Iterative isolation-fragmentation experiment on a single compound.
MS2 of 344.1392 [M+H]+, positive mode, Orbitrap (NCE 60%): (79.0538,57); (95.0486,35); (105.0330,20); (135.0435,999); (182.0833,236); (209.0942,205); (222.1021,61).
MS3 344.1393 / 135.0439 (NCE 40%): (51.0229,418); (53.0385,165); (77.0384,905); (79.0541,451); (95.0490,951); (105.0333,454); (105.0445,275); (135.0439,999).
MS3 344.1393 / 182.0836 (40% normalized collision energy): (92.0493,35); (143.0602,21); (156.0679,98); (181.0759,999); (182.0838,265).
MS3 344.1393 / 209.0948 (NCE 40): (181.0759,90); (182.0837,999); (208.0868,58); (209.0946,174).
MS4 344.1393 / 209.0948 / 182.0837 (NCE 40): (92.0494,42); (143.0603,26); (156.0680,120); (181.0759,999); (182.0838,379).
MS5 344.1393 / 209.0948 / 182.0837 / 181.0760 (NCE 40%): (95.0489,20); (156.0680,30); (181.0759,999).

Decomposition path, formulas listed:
C21H18N3O2+, minus C13H11N3 gives C8H7O2+
C21H18N3O2+, minus C8H7O2 gives C13H11N3+, minus CHN gives C12H10N2+, minus H gives C12H9N2+
formula	C21H17N3O2
smiles	c1cc(NCc2ccc3c(c2)OCO3)cc(-c2nc3ccccc3[nH]2)c1
